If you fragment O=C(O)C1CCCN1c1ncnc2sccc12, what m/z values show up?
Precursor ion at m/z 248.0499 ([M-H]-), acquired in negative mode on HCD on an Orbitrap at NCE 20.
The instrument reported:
high: 204.0596 [C10H10N3S-] 135.0019 [C6H3N2S-] 248.0495 [C11H10N3O2S-] | mid: 176.0283 [C8H6N3S-]
